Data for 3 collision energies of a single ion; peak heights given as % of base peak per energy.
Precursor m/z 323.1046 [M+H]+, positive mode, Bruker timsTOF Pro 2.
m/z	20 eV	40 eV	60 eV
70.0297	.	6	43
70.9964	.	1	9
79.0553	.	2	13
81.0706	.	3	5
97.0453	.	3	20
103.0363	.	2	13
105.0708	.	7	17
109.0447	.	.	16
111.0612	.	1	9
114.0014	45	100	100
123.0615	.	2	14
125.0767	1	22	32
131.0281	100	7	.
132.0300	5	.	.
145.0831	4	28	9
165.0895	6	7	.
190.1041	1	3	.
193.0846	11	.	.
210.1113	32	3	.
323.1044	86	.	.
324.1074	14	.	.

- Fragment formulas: 145.0831 C8H11F2+, 109.0447 C7H6F+, 103.0363 C5H5F2+, 97.0453 C6H6F+, 70.0297 C3H4NO+
- Predicted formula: C13H17F3N2O2S
- Identify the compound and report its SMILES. O=C(CC1CCC(C(F)(F)F)CC1)NCc1csc(=O)[nH]1
- Proposed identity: N-[(2-oxo-2,3-dihydro-1,3-thiazol-4-yl)methyl]-2-[4-(trifluoromethyl)cyclohexyl]acetamide
